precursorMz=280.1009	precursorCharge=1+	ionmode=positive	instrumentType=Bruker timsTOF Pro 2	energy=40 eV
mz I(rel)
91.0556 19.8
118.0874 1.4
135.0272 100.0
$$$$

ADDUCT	[M+H]+
FORMULA	C14H17NO3S
FRAGMENTS	135.0272 C8H7S+, 91.0556 C7H7+
SMILES	CCN(CCC(=O)O)C(=O)C1CSc2ccccc21
